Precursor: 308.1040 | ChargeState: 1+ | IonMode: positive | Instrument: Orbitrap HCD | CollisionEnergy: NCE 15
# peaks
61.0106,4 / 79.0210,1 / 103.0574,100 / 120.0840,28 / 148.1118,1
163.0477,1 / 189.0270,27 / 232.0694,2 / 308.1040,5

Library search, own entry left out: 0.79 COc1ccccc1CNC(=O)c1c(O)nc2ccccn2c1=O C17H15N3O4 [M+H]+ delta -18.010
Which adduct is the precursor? [M+H]+
Formula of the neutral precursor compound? C12H16F3N3OS
Q: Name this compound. 3-[2-(propan-2-ylsulfanyl)ethyl]-1-[4-(trifluoromethyl)pyridin-2-yl]urea
Structure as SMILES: C(C)(C)SCCNC(=O)Nc1cc(C(F)(F)F)ccn1
